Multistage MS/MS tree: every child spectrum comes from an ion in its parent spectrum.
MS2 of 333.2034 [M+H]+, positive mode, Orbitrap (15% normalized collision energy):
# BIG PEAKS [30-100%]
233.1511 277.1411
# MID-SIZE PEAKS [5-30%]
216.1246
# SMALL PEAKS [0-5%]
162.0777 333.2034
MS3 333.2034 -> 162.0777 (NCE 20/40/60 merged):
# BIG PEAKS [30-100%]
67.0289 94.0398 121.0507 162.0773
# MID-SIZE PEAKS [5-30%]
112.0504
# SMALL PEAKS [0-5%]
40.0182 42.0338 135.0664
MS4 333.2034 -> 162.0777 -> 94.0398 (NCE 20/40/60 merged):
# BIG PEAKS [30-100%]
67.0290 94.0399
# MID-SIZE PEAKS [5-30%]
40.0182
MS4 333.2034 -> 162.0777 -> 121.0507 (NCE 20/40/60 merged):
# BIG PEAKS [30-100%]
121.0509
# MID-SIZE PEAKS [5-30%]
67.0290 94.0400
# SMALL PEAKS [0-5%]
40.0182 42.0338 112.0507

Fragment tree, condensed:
C16H25N6O2+ -(C9H17NO2)-> C7H8N5+ -(C2H3N)-> C5H5N4+
1. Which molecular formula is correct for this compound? C16H24N6O2
2. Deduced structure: Cc1nnc2c(N3CCC(NC(=O)OC(C)(C)C)CC3)nccn12
